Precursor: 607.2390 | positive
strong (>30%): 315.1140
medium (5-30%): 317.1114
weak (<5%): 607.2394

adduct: [2M+Na]+
formula: C15H20N2O2S
precursor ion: C30H40N4NaO4S2+
instrument: Bruker timsTOF Pro 2
collision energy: 20 eV
ccs: 254.6
